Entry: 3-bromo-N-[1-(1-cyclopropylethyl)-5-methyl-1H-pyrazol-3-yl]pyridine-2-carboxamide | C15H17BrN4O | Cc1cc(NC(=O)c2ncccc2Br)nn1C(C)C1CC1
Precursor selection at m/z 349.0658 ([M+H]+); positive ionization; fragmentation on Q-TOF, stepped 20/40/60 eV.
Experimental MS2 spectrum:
69.071 3
76.019 4
124.051 3
155.945 95
157.960 6
173.955 6
183.940 25
192.114 15
201.078 9
262.993 47
281.004 100
303.026 3
331.056 15
349.067 51
